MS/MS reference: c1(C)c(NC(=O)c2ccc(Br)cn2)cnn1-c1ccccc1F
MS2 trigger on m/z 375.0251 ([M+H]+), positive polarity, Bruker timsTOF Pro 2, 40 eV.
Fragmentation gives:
155.9450 <100>
136.0564 <59>
357.0152 <32>
183.9401 <30>
218.0739 <16>
337.0095 <9>
175.0678 <9>
157.9607 <7>
